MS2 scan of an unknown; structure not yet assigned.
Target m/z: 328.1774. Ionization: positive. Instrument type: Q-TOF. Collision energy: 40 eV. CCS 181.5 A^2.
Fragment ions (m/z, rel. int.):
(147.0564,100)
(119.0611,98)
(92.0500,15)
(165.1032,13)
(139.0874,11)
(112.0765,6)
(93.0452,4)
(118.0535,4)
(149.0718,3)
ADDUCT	[M+H]+
FORMULA	C17H21N5O2
SMILES	Cc1nnc(C2CCCN(C(=O)c3cnc(C4CC4)nc3)C2C)o1
